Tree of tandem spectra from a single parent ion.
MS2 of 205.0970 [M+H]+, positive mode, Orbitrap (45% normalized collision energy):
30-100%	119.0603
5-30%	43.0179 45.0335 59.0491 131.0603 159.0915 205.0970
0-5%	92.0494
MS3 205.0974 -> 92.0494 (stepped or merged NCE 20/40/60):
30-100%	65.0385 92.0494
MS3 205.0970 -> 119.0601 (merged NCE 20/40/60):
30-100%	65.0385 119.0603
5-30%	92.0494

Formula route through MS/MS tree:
C11H13N2O2+ -(C4H6O2)-> C7H7N2+
Q: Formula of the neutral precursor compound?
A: C11H12N2O2
Q: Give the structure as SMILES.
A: CC(Cn1cnc2ccccc21)C(=O)O
